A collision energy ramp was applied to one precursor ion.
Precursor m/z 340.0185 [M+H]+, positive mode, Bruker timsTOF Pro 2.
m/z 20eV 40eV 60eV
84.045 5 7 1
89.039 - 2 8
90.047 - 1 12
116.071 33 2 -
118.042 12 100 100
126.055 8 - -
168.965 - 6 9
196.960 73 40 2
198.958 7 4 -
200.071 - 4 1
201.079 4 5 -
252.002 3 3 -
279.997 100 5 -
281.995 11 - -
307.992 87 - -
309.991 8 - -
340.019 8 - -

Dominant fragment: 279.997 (C12H11BrNO2+) at low energy, 118.042 (C8H6O+) at high energy.
Fragments: 307.992 C13H11BrNO3+, 279.997 C12H11BrNO2+, 196.960 C8H6BrO+, 118.042 C8H6O+, 116.071 C5H10NO2+, 90.047 C7H6+
Formula: C14H14BrNO4
Smiles: COC(=O)C1(NC(=O)C2COc3ccc(Br)cc32)CC1
